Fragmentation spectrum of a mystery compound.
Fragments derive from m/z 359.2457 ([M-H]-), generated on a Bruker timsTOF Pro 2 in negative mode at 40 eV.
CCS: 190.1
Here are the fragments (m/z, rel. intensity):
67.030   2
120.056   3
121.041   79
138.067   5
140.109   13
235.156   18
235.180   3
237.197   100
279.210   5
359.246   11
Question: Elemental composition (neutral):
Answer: C20H32N4O2
Question: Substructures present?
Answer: amide; pyrrolidine; imidazole
Question: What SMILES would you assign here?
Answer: O=C(CC1CCCCC1)NCC1CN(C(=O)CCc2c[nH]cn2)CC1C
Question: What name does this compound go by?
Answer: rac-2-cyclohexyl-N-{[(3R,4S)-1-[3-(1H-imidazol-4-yl)propanoyl]-4-methylpyrrolidin-3-yl]methyl}acetamide
